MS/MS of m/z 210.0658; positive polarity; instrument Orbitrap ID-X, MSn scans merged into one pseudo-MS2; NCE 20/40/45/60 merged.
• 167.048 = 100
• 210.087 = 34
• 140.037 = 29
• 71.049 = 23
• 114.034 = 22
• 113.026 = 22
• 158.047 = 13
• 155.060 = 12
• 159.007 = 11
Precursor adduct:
[M+H-H2O]+
Determine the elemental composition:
C12H9N3O2
For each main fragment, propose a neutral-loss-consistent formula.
167.048 C10H5N3+; 158.047 C9H6N2O+; 155.060 C10H7N2+; 140.037 C9H4N2+
Compound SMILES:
Cc1cc(C(=O)O)nn1-c1cccc(C#N)c1
What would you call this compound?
1-(3-cyanophenyl)-5-methyl-1H-pyrazole-3-carboxylic acid
